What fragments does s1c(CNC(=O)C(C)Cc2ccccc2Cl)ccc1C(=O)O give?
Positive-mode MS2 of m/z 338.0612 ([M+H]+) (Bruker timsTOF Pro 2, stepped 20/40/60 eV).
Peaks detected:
181.042 : 23
153.047 : 35
141.001 : 100
125.015 : 53
113.006 : 31
97.010 : 13
CCS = 175.3
